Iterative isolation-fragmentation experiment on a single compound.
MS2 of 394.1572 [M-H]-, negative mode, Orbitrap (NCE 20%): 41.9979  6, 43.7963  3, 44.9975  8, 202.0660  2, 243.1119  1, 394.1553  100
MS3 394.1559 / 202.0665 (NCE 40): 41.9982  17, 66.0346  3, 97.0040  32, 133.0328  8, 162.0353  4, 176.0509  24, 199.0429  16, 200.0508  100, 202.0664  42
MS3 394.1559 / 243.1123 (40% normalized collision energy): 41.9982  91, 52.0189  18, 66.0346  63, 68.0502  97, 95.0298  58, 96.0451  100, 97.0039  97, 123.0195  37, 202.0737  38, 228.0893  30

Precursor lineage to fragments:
C22H21FN3O3-, minus C8H6FNO gives C14H15N2O2-
Question: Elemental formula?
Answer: C22H22FN3O3
Question: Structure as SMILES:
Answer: Cc1ccc(CN2C(=O)NC3(CCCN(C(=O)c4cccc(F)c4)C3)C2=O)cc1
